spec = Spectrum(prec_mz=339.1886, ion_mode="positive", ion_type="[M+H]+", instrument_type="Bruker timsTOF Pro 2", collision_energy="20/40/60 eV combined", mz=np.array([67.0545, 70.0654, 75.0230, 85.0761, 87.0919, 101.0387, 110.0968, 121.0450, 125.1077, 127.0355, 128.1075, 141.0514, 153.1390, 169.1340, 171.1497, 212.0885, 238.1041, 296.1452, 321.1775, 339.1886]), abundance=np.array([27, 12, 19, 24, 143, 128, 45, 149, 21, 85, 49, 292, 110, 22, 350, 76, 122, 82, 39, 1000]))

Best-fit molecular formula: C18H24F2N2O2. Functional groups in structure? amide, alcohol, tertiary amine, benzene ring, piperazine, aryl fluoride. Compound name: 3-(2,5-difluorophenyl)-1-[4-(2-hydroxycyclopentyl)piperazin-1-yl]propan-1-one. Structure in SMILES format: O=C(CCc1cc(F)ccc1F)N1CCN(C2CCCC2O)CC1.
